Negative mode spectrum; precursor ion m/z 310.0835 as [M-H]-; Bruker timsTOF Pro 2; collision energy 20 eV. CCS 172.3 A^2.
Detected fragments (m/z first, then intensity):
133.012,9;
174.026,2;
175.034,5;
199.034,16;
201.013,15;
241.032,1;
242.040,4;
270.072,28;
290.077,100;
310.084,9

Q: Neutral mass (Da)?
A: 311.0904
Q: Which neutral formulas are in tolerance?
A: C6H17ClF3N7S (+0.3 ppm), C14H15F2N3OS (+1.2 ppm), C9H10F5N7 (-3.2 ppm), C10H15F2N3O6 (-6.8 ppm), C9H18N3O7P (+8.2 ppm); 51 CHNOPSFCl formulas within 10 ppm
Q: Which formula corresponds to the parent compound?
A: C14H15F2N3OS
Q: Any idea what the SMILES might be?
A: CCN(CC(F)F)C(=O)Nc1ncc(-c2ccccc2)s1
